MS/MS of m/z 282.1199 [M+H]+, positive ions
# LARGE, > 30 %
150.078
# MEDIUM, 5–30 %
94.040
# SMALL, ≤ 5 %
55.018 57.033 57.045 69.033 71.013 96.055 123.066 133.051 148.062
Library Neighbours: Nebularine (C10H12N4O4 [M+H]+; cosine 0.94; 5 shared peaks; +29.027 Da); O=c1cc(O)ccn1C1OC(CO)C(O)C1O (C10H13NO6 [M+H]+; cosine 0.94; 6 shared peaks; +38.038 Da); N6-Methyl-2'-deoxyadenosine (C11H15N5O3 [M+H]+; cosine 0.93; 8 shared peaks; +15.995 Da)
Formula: C11H15N5O4
Fragments: 150.078 C6H8N5+
Rdbe: 7
Class: Nucleosides, nucleotides, and analogues / Purine nucleosides
Smiles: C1(n2cnc3c(NC)ncnc32)OC(CO)C(O)C1O
Name: N6-Methyladenosine
Instrument: Orbitrap ID-X
Collision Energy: NCE 60
